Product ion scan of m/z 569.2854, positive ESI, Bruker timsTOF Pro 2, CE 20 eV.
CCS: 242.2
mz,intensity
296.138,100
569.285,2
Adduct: [2M+Na]+. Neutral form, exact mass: 273.1477. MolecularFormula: C15H19N3O2. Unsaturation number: 8.
